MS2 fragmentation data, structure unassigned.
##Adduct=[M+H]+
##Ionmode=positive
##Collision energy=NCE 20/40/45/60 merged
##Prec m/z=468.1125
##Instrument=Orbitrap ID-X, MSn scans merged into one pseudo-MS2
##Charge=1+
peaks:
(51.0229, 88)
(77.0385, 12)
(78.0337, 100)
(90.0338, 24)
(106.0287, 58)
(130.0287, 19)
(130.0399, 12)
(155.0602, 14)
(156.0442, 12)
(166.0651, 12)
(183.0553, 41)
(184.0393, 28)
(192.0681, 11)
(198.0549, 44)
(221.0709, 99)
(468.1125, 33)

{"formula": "C25H17N5O3S", "smiles": "c1ccc2nc(Sc3ccc(C=NNC(=O)c4ccncc4)o3)n(-c3ccccc3)c(=O)c2c1"}
